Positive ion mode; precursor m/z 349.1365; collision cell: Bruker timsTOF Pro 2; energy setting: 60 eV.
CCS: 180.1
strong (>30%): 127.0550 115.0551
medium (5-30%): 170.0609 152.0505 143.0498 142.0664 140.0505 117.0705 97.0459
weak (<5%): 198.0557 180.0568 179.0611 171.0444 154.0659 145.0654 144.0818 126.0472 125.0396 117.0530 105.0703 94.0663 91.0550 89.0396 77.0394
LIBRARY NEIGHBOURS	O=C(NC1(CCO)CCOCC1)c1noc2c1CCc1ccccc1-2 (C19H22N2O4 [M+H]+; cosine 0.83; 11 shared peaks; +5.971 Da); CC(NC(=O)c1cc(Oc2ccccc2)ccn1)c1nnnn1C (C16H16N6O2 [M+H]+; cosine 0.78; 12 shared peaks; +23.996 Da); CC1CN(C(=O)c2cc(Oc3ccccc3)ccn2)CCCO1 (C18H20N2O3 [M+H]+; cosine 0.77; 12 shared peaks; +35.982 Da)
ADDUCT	[M+H]+
NEUTRAL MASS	348.1285
CANDIDATE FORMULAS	C12H24Cl2F2N4O (-0.9 ppm), C18H18F2N2O3 (+1.9 ppm), C18H21FN2O2S (-4.5 ppm), C14H25N2O4PS (+5.6 ppm), C13H24F3O5P (-6.1 ppm); 84 CHNOPSFCl formulas within 10 ppm
FORMULA	C18H18F2N2O3
PRECURSOR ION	C18H19F2N2O3+
RDBE	10
GROUPS	amide; alcohol; benzene ring
SMILES	O=C(NC1CCCC(F)(F)C1O)c1noc2c1CCc1ccccc1-2
